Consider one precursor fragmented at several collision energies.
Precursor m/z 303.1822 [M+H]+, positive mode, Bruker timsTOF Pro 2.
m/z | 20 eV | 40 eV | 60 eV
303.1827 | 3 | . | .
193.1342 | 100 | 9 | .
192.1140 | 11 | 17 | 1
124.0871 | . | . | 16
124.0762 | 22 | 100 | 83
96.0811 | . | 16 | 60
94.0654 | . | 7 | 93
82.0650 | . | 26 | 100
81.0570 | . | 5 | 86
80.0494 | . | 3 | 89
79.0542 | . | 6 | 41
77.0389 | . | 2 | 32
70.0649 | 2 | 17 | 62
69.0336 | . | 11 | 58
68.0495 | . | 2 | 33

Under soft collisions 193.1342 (C11H17N2O+) leads; under hard collisions 82.0650 (C5H8N+) leads.
Q: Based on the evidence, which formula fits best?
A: C16H22N4O2
Q: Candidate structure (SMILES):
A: CC(C)c1cnc(CN2CCCC2c2noc(C3CC3)n2)o1
